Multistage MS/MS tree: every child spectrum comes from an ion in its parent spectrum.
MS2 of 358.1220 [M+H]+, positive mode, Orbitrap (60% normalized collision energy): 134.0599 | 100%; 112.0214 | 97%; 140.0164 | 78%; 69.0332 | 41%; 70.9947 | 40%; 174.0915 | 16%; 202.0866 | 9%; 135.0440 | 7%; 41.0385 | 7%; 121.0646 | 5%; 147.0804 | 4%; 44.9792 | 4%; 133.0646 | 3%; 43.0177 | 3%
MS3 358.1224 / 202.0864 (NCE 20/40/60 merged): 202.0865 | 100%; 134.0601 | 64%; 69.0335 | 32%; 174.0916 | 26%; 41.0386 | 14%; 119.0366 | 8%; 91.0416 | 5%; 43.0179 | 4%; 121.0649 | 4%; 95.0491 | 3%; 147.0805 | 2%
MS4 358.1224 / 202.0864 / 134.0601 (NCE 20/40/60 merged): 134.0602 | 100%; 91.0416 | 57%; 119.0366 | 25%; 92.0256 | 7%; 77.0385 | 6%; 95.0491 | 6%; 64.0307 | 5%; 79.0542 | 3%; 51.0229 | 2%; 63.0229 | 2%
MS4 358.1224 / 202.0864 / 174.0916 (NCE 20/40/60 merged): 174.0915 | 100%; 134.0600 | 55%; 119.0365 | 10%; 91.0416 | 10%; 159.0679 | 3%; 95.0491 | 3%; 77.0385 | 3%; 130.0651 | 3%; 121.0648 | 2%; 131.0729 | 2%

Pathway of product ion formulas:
C18H20N3O3S+, minus C6H8N2OS gives C12H12NO2+, minus C4H4O gives C8H8NO+
C18H20N3O3S+, minus C6H8N2OS gives C12H12NO2+, minus CO gives C11H12NO+
1. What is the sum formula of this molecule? C18H19N3O3S
2. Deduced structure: COc1ccc(-c2nc(CCNC(=O)c3sc(C)nc3C)co2)cc1
